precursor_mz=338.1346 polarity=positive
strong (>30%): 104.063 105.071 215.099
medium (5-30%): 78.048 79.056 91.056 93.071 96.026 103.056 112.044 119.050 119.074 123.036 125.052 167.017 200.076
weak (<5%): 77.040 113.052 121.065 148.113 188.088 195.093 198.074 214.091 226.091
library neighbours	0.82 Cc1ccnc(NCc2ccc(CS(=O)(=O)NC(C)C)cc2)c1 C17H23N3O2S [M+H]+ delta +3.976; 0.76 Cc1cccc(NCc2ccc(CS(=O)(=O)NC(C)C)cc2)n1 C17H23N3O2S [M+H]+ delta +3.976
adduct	[M+H]+
formula	C16H20FN3O2S
fragments	215.099 C13H12FN2+; 167.017 C8H7O2S+; 125.052 C6H6FN2+; 123.036 C6H4FN2+; 96.026 C5H3FN+
rdbe	8
smiles	CC(C)NS(=O)(=O)Cc1ccc(CNc2ncccc2F)cc1
instrument	Bruker timsTOF Pro 2
collision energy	40 eV
ccs	173.9
